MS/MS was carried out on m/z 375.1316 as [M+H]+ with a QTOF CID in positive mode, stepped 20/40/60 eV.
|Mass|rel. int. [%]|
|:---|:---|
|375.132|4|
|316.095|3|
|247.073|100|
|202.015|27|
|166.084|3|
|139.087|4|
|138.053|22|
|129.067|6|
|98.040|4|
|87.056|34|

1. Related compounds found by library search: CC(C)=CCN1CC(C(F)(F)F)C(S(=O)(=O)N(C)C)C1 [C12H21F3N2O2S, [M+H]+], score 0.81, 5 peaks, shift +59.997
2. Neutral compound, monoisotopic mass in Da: 374.1236
3. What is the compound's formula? C12H21F3N4O4S
4. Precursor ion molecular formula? C12H22F3N4O4S+
5. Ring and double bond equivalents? 3
6. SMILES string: CC(=O)NCCNC(=O)N1CC(C(F)(F)F)C(S(=O)(=O)N(C)C)C1
7. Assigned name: N-(2-{[(3S,4S)-3-(dimethylsulfamoyl)-4-(trifluoromethyl)pyrrolidine-1-carbonyl]amino}ethyl)acetamide
